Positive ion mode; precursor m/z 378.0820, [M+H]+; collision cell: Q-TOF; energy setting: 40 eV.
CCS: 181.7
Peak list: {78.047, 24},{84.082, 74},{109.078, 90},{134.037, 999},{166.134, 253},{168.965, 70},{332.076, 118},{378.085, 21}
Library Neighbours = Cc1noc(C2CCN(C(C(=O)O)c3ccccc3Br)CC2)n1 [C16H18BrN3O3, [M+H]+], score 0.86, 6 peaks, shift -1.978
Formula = C17H20BrN3O2
Fragments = 166.134 C9H16N3+, 109.078 C6H9N2+, 84.082 C5H10N+
Groups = carboxylic acid; tertiary amine; benzene ring; piperidine; pyrazole; aryl bromide
Smiles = c1(C(C(=O)O)N2CCC(c3ccnn3C)CC2)ccccc1Br
Name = 2-(2-bromophenyl)-2-[4-(1-methyl-1H-pyrazol-5-yl)piperidin-1-yl]acetic acid
